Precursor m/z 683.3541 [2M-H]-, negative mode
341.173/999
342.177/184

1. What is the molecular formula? C17H22N6O2
2. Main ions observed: 341.173 C17H21N6O2-
3. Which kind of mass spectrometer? Bruker timsTOF Pro 2
4. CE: 20 eV
5. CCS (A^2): 258.3
